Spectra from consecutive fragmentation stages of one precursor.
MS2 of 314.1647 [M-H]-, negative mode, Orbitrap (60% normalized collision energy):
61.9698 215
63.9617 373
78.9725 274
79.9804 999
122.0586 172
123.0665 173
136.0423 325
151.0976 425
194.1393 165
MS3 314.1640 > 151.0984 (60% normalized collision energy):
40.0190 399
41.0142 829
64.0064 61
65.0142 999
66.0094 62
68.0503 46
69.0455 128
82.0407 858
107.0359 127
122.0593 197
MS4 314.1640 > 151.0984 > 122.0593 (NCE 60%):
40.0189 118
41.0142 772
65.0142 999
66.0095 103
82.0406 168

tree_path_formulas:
C13H24N5O2S- -(C6H13NO2S)-> C7H11N4- -(C2H5)-> C5H6N4-
1. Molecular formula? C13H25N5O2S
2. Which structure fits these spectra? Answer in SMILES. CCCCS(=O)(=O)NCCNc1cc(NCC)nc(C)n1
